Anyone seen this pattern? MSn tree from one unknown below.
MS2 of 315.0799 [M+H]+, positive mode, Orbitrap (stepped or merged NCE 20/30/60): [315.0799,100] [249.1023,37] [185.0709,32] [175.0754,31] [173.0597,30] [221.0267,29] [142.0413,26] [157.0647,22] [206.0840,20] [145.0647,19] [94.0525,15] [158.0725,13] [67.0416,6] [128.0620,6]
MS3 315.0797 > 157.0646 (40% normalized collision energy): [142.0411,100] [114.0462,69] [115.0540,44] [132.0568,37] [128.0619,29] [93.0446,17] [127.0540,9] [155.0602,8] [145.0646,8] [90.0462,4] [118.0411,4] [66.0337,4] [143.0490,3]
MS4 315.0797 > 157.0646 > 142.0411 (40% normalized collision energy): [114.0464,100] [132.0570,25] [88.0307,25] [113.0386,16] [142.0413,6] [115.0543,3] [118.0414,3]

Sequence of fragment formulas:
C16H15N2O3S+ -(C5H6N2O2S)-> C11H9O+ -(CH3)-> C10H6O+
Question: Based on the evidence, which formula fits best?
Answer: C16H14N2O3S
Question: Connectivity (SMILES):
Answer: COc1ccc2cc(S(=O)(=O)Nc3ccccn3)ccc2c1
